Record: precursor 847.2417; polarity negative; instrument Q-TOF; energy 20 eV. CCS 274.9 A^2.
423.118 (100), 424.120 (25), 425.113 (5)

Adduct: [2M-H]-
Neutral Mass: 424.1239
Formula: C18H24N4O4S2
Precursor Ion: C36H47N8O8S4-
Rdbe: 9
